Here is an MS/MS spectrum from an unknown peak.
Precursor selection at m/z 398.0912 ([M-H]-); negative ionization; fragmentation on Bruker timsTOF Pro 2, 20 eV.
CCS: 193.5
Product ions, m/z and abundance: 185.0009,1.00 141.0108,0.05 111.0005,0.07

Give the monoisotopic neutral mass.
399.0986
Ion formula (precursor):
C20H17ClN3O4-
List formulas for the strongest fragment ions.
141.0108 C7H6ClO-, 111.0005 C6H4Cl-
m/z 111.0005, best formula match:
C6H4Cl-
Single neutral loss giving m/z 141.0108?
C13H11N3O3
Top-ranked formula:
C20H18ClN3O4
Number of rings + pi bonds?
13
Which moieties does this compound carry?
amide; methoxy; benzene ring; morpholine; aryl chloride
Translate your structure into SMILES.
COc1ccc(C(=O)N2CCOCC2c2nc(-c3ccccc3)no2)cc1Cl
